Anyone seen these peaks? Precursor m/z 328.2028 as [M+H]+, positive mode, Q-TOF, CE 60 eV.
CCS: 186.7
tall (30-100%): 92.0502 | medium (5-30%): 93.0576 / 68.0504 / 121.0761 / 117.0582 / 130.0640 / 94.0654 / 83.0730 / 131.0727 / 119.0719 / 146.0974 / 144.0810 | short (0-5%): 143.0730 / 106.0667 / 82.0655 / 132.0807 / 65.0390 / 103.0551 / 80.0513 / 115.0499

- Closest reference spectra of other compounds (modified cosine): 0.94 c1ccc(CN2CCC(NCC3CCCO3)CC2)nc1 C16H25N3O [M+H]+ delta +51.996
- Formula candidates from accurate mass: C19H25N3O2 (+2.6 ppm), C12H22FN9O (+7.3 ppm), C9H29N9S2 (-9.8 ppm); 28 CHNOPSFCl formulas within 10 ppm
- What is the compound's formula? C19H25N3O2
- What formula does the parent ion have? C19H26N3O2+
- rdbe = 9
- What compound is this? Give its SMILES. COc1cc(NC2CCN(Cc3ccccn3)CC2)cc(OC)c1
